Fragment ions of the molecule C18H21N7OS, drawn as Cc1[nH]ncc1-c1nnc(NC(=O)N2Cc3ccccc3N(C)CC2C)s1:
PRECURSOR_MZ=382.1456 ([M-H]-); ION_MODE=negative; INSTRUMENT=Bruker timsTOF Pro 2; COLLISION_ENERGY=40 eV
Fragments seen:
106.042   14 | 124.051   2 | 175.124   20 | 180.035   25 | 206.014   17 | 243.126   100 | 382.146   13
Ion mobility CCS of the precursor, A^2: 201.2
